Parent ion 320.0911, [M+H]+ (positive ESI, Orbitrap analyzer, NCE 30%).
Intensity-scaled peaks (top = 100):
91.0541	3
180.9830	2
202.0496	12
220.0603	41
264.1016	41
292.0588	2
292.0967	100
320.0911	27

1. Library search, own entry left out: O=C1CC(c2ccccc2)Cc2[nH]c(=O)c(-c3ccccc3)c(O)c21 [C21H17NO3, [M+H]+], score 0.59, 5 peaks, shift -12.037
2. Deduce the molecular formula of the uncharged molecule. C19H13NO4
3. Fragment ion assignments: 292.0967 C18H14NO3+; 202.0496 C11H8NO3+
4. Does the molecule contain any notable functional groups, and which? benzene ring, pyridine
5. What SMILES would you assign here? Cn1c(=O)c2c(O)c(-c3ccccc3)c(=O)oc2c2ccccc21
